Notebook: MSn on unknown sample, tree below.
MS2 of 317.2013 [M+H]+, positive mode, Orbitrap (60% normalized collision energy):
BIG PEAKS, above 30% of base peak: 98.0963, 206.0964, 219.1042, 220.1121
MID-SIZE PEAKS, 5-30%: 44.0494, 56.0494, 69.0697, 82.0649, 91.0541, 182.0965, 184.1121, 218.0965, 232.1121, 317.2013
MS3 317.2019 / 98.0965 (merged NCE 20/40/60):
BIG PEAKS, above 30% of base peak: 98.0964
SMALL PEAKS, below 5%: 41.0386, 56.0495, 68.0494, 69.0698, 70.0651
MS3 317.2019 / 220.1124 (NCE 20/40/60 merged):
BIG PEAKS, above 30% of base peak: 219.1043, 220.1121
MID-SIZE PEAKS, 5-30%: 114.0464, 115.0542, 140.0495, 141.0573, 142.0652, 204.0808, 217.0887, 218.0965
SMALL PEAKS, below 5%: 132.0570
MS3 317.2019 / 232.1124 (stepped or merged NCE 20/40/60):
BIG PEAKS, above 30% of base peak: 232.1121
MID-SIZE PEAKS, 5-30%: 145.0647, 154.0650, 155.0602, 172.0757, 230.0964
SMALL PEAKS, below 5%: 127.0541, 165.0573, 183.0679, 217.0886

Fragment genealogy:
C22H25N2+, minus C16H13N gives C6H12N+
C22H25N2+, minus C6H11N gives C16H14N+
C22H25N2+, minus C5H11N gives C17H14N+
Question: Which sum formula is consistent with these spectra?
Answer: C22H24N2
Question: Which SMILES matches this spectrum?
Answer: c1ccc(-c2cc(CCC3CCNCC3)c3ccccc3n2)cc1
Question: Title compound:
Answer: Pipequaline
